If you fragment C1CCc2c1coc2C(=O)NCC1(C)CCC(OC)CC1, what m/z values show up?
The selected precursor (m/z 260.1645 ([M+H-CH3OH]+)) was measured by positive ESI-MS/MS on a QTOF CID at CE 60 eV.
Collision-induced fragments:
77.039 43
79.055 11
81.071 6
107.051 3
135.045 100
Collision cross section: 174.9
